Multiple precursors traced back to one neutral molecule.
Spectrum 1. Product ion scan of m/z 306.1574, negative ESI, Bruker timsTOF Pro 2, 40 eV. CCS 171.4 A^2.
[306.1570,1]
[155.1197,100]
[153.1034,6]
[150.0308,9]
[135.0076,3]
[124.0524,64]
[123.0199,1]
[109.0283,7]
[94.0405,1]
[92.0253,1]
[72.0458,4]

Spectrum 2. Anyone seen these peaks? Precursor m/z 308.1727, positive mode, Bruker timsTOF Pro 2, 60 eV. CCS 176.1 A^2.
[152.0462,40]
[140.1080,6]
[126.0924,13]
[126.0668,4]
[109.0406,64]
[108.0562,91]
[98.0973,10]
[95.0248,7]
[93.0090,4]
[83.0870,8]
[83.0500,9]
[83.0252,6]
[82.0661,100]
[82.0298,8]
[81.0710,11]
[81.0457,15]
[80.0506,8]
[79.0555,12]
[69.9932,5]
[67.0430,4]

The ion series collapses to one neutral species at 307.1647 from 306.1574 as [M-H]-; 307.1654 from 308.1727 as [M+H]+.
Which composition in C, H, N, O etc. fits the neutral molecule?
C14H21N5O3
Which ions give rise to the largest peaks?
from the [M+H]+ precursor, 152.0462 C6H6N3O2+; 109.0406 C5H5N2O+; 108.0562 C5H6N3+; 82.0661 C5H8N+; 81.0457 C4H5N2+
Structure, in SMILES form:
CNC(=O)CC1CCN(C(=O)Nc2ccnc(OC)n2)CC1
